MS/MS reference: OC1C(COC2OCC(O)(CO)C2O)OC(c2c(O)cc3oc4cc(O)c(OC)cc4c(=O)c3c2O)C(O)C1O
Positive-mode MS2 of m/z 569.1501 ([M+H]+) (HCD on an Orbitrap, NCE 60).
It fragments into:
mz <- c(57.0333, 69.0332, 85.0281, 87.0437, 97.0281, 271.0607, 272.0320, 274.0477, 275.0555, 285.0762, 287.0557, 298.0474, 299.0557, 302.0424, 313.0715, 317.0661)
intensity <- c(21, 47, 34, 14, 16, 36, 9, 9, 9, 13, 100, 12, 21, 10, 38, 44)
ann <- c("C3H5O+", "C4H5O+", "C4H5O2+", "C4H7O2+", "C5H5O2+", "C15H11O5+", "C14H8O6+", "C14H10O6+", "C14H11O6+", "C16H13O5+", "C15H11O6+", "C16H10O6+", "C16H11O6+", "C15H10O7+", "C17H13O6+", "C16H13O7+")
